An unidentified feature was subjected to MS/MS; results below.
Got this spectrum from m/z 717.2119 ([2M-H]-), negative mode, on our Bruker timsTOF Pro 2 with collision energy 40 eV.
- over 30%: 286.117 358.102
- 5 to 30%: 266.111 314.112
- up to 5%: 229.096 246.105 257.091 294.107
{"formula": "C15H16F3N3O4", "smiles": "FC(F)(F)c1ccc(C(=O)N2CC(C(=O)NC)CCC2C(=O)O)nc1", "name": "(2S,5S)-5-(methylcarbamoyl)-1-[5-(trifluoromethyl)pyridine-2-carbonyl]piperidine-2-carboxylic acid"}
